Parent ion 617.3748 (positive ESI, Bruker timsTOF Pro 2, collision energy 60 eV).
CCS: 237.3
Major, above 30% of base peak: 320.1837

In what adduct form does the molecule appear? [2M+Na]+. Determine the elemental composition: C16H27NO4.
